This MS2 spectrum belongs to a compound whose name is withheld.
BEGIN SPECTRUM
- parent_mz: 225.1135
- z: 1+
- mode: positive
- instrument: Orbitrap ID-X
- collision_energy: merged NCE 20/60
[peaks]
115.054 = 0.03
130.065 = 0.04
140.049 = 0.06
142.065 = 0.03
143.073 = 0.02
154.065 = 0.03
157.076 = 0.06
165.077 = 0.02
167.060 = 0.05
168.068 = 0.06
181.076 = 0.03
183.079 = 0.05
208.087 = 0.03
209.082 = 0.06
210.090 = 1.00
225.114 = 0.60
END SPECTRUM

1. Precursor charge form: [M+H]+
2. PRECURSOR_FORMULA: C13H13N4+
3. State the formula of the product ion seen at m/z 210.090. C12H10N4+
4. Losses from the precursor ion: CH3 (a methyl radical) to 210.090, H3N (ammonia) to 208.087
5. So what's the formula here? C13H12N4
6. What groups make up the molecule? benzene ring, pyridine, imidazole
7. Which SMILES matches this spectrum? Cn1c(N)nc2ncc(-c3ccccc3)cc21
8. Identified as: PhIP
